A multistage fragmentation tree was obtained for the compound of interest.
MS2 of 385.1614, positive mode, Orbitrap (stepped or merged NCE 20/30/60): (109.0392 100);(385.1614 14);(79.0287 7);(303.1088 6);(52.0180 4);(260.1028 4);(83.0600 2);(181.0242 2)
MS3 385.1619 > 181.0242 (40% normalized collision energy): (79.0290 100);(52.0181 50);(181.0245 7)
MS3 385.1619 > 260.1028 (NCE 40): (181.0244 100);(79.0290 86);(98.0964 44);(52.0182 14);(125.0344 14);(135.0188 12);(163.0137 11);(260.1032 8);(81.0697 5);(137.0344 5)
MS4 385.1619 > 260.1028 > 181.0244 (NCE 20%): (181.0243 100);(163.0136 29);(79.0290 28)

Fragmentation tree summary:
C18H21N6O4+ -(C5H7N3O)-> C13H14N3O3+
Ionized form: [M+H]+. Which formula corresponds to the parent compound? C18H20N6O4. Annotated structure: c1(-c2ccon2)ocnc1C(=O)N1CCC(CNC(=O)c2cnn(C)c2)CC1.
